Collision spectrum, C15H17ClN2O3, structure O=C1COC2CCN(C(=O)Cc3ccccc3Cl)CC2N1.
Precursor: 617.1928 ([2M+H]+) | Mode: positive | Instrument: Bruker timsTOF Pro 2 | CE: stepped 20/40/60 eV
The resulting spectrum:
125.0159 4 C7H6Cl+
128.0711 4 C6H10NO2+
139.0879 5 C7H11N2O+
157.0991 17 C7H13N2O2+
309.0995 100 C15H18ClN2O3+
CCS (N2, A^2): 217.3
